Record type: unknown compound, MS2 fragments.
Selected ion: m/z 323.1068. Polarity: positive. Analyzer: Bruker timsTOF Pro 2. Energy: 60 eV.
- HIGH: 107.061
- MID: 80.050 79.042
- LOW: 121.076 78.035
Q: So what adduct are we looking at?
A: [M+H]+
Q: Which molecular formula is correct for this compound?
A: C15H18N2O4S
Q: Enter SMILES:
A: CCN(c1cccnc1)S(=O)(=O)c1cccc(OC)c1OC
